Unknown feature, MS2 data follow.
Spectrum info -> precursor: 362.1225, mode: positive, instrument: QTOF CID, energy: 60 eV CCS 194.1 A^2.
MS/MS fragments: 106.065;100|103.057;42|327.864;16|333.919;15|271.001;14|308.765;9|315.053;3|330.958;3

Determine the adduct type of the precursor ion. [M+H]+
So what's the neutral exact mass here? 361.1148
What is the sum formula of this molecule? C19H20FNO3S
Name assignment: N-(1,1-dioxo-1lambda6-thiolan-3-yl)-2-fluoro-N-[(4-methylphenyl)methyl]benzamide
Structural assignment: Cc1ccc(CN(C(=O)c2ccccc2F)C2CCS(=O)(=O)C2)cc1
